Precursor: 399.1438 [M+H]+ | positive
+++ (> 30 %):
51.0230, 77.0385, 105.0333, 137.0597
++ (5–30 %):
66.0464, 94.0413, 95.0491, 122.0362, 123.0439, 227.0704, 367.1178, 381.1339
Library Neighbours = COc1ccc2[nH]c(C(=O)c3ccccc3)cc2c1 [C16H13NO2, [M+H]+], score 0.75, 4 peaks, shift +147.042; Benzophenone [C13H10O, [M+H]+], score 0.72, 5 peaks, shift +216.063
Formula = C22H22O7
Fragments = 381.1339 C22H21O6+; 137.0597 C8H9O2+; 123.0439 C7H7O2+; 105.0333 C7H5O+; 95.0491 C6H7O+; 94.0413 C6H6O+; 77.0385 C6H5+; 51.0230 C4H3+
Class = Benzoic acids and derivatives
Smiles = C(=O)(OC1C(O)C(COC(=O)c2ccccc2)=CC(OC)C1O)c1ccccc1
Instrument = Orbitrap ID-X, MSn scans merged into one pseudo-MS2
Collision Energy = NCE 15/20/40/60 merged
